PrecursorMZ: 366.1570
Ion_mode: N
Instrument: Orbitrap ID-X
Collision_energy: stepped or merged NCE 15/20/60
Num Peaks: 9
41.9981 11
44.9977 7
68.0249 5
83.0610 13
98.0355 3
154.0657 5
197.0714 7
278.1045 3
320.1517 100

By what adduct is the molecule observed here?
[M+HCOO]-
What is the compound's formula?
C18H19N5O
Give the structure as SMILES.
CC(C)n1ncnc1CNC(=O)c1cncc(-c2ccccc2)c1
Q: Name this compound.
5-phenyl-N-{[1-(propan-2-yl)-1H-1,2,4-triazol-5-yl]methyl}pyridine-3-carboxamide
